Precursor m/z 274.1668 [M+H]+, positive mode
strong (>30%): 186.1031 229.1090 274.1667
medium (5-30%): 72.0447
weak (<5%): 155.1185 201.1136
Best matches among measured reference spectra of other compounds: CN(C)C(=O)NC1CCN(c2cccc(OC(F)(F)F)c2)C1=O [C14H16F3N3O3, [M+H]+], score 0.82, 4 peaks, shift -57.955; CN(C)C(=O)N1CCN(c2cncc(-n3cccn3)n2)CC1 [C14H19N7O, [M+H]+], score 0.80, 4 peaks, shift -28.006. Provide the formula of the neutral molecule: C14H19N5O. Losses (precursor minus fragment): C2H7N (dimethylamine or ethylamine) to 229.1090. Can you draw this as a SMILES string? CN(C)C(=O)NC1CCCN(c2cccnc2C#N)C1. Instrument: Bruker timsTOF Pro 2. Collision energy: 20 eV. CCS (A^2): 161.5.
